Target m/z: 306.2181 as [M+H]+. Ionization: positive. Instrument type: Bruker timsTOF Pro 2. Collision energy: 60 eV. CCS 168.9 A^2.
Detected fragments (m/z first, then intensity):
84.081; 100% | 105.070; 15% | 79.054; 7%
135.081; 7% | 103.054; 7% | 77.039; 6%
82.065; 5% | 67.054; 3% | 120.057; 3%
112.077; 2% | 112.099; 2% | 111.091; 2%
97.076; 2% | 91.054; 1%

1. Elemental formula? C17H27N3O2
2. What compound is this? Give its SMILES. COc1ccccc1CCNC(=O)N1CCCC(N(C)C)C1
